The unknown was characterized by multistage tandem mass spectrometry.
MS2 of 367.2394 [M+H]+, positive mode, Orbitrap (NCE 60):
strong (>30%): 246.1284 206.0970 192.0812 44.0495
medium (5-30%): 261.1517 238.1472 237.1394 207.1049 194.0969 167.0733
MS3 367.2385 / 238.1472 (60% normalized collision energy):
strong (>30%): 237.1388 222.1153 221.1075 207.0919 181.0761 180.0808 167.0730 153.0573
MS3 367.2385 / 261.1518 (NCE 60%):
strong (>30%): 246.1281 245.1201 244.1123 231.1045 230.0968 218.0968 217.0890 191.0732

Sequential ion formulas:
C23H31N2O2+, minus C7H13O2 gives C16H18N2+
C23H31N2O2+, minus C4H12NO2 gives C19H19N+
- State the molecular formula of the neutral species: C23H30N2O2
- Classification: Ergoline and derivatives / Clavines and derivatives
- Compound: Fumigaclavine C
- Assigned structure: C=CC(C)(C)c1[nH]c2cccc3c2c1CC1C3C(OC(C)=O)C(C)CN1C
